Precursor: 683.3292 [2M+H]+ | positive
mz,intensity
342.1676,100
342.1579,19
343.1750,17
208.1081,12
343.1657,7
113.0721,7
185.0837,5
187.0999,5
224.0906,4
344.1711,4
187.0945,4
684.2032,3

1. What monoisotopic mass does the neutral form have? 341.1600
2. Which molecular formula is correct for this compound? C16H19N7O2
3. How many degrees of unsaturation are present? 11
4. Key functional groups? pyrrolidine; pyrazole; pyrimidine
5. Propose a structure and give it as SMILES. Cn1c(N2CCC(Nc3nccn4nccc34)C2)cc(=O)n(C)c1=O
6. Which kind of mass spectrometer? Bruker timsTOF Pro 2
7. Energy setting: stepped 20/40/60 eV
8. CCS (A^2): 237.8
